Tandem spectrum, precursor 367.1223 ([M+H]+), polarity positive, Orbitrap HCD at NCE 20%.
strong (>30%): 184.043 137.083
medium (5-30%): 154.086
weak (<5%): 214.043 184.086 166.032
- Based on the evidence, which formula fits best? C19H18N4O2S
- What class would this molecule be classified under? Benzimidazoles / Sulfinylbenzimidazoles
- Proposed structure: COc1ccnc(C[S+]([O-])c2nc3ccc(-n4cccc4)cc3[nH]2)c1C
